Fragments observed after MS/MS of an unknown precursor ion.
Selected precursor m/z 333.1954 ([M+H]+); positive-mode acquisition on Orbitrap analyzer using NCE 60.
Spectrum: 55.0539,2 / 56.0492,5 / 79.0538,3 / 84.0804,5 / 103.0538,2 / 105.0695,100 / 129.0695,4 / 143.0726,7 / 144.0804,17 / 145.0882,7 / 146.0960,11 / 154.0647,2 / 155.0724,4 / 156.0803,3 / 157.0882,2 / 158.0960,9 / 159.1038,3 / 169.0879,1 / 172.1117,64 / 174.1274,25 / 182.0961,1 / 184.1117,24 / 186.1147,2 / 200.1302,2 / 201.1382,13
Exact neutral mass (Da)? 332.1889. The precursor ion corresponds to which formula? C22H25N2O+. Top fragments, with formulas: 184.1117 C13H14N+, 174.1274 C12H16N+, 172.1117 C12H14N+, 144.0804 C10H10N+, 105.0695 C8H9+. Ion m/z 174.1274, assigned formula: C12H16N+. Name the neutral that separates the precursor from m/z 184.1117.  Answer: C9H11NO. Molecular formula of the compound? C22H24N2O. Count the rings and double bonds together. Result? 12. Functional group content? amide; benzene ring; indole. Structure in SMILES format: CCn1cc2c3c(cccc31)CN(C(=O)Cc1ccccc1C)CC2. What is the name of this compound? 1-(1-ETHYL-1,3,4,6-TETRAHYDRO-5H-AZEPINO[5,4,3-CD]INDOL-5-YL)-2-(2-METHYLPHENYL)-1-ETHANONE.
